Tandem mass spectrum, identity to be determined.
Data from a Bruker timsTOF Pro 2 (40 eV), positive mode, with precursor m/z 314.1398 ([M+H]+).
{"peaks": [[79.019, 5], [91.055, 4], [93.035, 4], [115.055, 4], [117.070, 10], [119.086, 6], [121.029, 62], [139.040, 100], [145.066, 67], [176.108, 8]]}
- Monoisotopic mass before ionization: 313.1314
- Precursor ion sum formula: C18H20NO4+
- Fragment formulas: 176.108 C11H14NO+; 145.066 C10H9O+; 139.040 C7H7O3+; 121.029 C7H5O2+; 117.070 C9H9+
- Interpret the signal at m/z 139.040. C7H7O3+
- To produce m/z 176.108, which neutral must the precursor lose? C7H6O3
- Is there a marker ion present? 91.055 = benzyl/tropylium
- What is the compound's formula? C18H19NO4
- Degree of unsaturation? 10
- Groups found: carboxylic acid; amide; benzene ring; furan
- What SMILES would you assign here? Cc1oc(CN(C)C(=O)c2ccc3c(c2)CCC3)cc1C(=O)O
